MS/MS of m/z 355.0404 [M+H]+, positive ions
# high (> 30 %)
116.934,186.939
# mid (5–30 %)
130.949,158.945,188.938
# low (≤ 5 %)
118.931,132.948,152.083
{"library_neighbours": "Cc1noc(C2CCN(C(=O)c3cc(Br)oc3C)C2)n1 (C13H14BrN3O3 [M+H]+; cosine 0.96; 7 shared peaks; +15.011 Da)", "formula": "C13H15BrN4O3", "fragments": "186.939 C6H4BrO2+; 158.945 C5H4BrO+; 130.949 C4H4Br+; 116.934 C3H2Br+", "name": "5-[1-(5-bromo-2-methylfuran-3-carbonyl)piperidin-2-yl]-2,3-dihydro-1H-1,2,4-triazol-3-one", "smiles": "Cc1oc(Br)cc1C(=O)N1CCCCC1c1nc(=O)[nH][nH]1", "instrument": "Bruker timsTOF Pro 2", "collision_energy": "60 eV", "ccs": "172.3"}
